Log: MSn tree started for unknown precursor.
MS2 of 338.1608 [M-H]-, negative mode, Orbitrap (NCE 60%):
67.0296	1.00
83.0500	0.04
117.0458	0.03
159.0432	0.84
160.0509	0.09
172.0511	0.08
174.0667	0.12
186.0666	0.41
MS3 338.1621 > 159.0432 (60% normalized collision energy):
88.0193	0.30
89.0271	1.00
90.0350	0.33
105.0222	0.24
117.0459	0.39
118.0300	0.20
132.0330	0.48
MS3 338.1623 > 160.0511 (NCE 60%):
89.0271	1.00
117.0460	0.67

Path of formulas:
C18H20N5O2- -(C10H15N2O)-> C8H5N3O-
C18H20N5O2- -(C10H14N2O)-> C8H6N3O-
Elemental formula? C18H21N5O2
Resolved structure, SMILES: COc1cccc2c(NC3CC(Cn4ccnc4)CC3O)ncnc12
